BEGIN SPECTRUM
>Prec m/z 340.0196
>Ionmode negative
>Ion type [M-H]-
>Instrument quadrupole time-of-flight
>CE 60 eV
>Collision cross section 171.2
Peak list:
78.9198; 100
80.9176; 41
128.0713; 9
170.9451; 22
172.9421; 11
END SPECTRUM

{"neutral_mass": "341.0263", "precursor_ion": "C14H15BrNO4-", "formula": "C14H16BrNO4", "groups": "carboxylic acid, amide, benzene ring, piperidine, aryl bromide", "name": "1-[2-(3-bromophenoxy)acetyl]piperidine-3-carboxylic acid", "smiles": "O=C(O)C1CCCN(C(=O)COc2cccc(Br)c2)C1"}
